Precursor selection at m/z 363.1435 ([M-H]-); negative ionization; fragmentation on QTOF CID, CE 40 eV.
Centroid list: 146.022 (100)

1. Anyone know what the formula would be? C18H19F3N4O
2. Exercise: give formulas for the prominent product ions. 146.022 C6H3F3N-
3. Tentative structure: O=C(NC1CCN(Cc2ccncc2)CC1)c1cccnc1C(F)(F)F
4. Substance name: N-{1-[(pyridin-4-yl)methyl]piperidin-4-yl}-2-(trifluoromethyl)pyridine-3-carboxamide
